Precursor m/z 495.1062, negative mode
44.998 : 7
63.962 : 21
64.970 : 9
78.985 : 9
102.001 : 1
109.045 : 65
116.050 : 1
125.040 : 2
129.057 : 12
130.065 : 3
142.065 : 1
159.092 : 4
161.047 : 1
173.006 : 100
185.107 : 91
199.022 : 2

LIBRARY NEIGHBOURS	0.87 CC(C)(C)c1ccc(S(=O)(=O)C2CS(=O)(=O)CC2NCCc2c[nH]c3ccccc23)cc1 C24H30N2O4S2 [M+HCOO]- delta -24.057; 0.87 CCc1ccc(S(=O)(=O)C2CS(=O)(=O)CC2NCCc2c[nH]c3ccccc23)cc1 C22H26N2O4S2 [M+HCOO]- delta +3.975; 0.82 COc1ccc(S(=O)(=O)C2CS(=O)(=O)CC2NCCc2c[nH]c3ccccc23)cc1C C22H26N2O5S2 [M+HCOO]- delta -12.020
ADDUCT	[M+HCOO]-
CANDIDATE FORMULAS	C21H23FN2O4S2 (-0.7 ppm), C20H19FN2O9 (+1.2 ppm), C14H25F6O5PS (+3.4 ppm); 171 CHNOPSFCl formulas within 5 ppm
FORMULA	C21H23FN2O4S2
SMILES	Cc1cc(S(=O)(=O)C2CS(=O)(=O)CC2NCCc2c[nH]c3ccccc23)ccc1F
INSTRUMENT	Orbitrap ID-X
COLLISION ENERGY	60% (normalized)
